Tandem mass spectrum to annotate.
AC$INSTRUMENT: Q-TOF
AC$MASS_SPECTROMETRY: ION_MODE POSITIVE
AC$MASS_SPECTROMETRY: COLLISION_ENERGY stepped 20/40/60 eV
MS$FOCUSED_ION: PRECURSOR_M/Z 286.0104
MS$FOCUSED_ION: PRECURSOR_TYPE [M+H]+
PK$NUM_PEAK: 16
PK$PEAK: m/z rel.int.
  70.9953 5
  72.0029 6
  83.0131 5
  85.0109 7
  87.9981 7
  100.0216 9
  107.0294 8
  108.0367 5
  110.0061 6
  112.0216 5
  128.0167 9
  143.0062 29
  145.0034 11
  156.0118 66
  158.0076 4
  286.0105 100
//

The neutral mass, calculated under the [M+H]+ assumption, is 286.0104 - 1.0073 = 285.0031 Da.
Accurate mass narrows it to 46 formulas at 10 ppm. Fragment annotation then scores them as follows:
C12H9ClFNO2S +1.6 ppm, 100%
C8H10F2NO4PS -1.7 ppm, 100%
C10H8FN3O2S2 -3.8 ppm, 100%
C10H5F2N3O3S +4.1 ppm, 100%
Fragment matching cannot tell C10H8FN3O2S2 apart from C12H9ClFNO2S; the correct formula is C12H9ClFNO2S (+1.6 ppm, RDBE 8).
Which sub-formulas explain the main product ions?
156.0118 C6H6NO2S+, loss of C6H4ClF
143.0062 C7H5ClF+, loss of C5H5NO2S
128.0167 C5H6NOS+, loss of C7H4ClFO
112.0216 C5H6NS+, loss of C7H4ClFO2
110.0061 C5H4NS+, loss of C7H6ClFO2
108.0367 C7H5F+, loss of C5H5ClNO2S
107.0294 C7H4F+, loss of C5H6ClNO2S
100.0216 C4H6NS+, loss of C8H4ClFO2
Rough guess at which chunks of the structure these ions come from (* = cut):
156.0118 *Cc1nc(C)c(C(=O)O)s1
143.0062 *Cc1ccc(F)cc1Cl
128.0167 *C(=O)c1sc(*)nc1C
112.0216 *Cc1nc(C)c(*)s1
Our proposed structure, Cc1nc(Cc2ccc(F)cc2Cl)sc1C(=O)O, matches the formula C12H9ClFNO2S.
